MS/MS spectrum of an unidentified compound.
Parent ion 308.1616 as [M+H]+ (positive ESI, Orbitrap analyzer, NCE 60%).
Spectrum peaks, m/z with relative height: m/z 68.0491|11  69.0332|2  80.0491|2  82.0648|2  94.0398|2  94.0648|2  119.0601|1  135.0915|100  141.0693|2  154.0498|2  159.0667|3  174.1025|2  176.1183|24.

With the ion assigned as [M+H]+, the free molecule has mass 308.1616 - 1.0073 = 307.1543.
Q: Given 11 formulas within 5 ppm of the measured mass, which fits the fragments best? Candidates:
C8H18F5N7 -0.2 ppm, 16%
C16H17N7 -0.7 ppm, 96%
C15H21N3O4 +3.6 ppm, 97%
C13H23F2N3OS +4.3 ppm, 81%
C13H18FN7O -4.4 ppm, 98%
Coverage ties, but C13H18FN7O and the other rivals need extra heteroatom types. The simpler C16H17N7 is right (-0.7 ppm; RDBE 12).
Annotated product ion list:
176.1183 C10H14N3+, loss of C6H4N4
68.0491 C4H6N+, loss of C12H12N6
The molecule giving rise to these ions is CN(c1ccnc(C2CC2)n1)C1CN(c2nccnc2C#N)C1 (C16H17N7).
